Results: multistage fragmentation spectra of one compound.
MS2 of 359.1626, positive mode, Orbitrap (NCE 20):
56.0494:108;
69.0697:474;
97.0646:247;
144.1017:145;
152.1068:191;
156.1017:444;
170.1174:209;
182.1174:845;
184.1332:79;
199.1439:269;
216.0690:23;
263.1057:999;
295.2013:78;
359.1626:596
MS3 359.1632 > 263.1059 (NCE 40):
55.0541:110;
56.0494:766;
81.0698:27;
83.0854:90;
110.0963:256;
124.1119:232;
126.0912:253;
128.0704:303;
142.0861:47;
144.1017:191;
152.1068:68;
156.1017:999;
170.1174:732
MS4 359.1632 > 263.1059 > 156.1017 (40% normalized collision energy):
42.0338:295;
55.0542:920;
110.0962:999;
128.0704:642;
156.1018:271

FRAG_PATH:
C16H27N2O5S+ -(C6H8O)-> C10H19N2O4S+
- Determine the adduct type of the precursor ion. [M+H]+
- Molecular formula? C16H26N2O5S
- Structure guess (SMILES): CCC1C(C(=O)O)CCN1S(=O)(=O)C1CN(C(=O)C2CCCC2)C1
